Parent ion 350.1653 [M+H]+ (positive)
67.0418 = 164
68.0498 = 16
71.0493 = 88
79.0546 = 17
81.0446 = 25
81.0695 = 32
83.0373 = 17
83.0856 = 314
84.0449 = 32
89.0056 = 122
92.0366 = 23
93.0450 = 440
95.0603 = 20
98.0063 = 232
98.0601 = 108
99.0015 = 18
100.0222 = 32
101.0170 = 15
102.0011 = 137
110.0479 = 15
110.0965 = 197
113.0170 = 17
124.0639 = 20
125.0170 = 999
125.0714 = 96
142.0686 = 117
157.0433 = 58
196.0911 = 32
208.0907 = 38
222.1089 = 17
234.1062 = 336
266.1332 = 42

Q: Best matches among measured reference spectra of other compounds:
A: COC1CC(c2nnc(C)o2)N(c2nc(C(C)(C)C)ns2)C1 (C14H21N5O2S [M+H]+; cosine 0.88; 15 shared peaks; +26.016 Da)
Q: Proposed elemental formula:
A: C16H23N5O2S
Q: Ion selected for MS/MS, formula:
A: C16H24N5O2S+
Q: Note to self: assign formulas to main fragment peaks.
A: 234.1062 C12H16N3S+; 125.0170 C5H5N2S+; 93.0450 C5H5N2+; 83.0856 C6H11+; 67.0418 C4H5N+
Q: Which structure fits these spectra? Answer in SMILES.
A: COC1CC(c2nc(C)no2)N(c2nc(C3CCCCC3)ns2)C1
Q: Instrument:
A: Bruker timsTOF Pro 2
Q: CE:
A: 60 eV
Q: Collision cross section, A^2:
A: 181.1
